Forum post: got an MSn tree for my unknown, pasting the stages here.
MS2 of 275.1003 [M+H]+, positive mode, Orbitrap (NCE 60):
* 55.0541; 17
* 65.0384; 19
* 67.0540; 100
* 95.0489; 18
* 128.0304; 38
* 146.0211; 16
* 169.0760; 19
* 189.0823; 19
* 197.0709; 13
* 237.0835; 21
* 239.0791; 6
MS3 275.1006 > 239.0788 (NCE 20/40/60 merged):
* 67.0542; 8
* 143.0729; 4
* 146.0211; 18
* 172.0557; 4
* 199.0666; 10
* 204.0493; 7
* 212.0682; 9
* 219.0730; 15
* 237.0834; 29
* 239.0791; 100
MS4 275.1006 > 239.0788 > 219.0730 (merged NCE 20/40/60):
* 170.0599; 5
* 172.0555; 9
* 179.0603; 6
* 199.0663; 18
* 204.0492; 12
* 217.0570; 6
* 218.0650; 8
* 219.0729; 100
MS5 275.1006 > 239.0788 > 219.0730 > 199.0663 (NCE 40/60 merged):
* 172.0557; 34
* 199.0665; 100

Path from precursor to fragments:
C12H14F3N2O2+ -(H4O2)-> C12H10F3N2+ -(FH)-> C12H9F2N2+ -(FH)-> C12H8FN2+
formula	C12H13F3N2O2
smiles	CC1CN(c2ncccc2C(F)(F)F)CC1C(=O)O
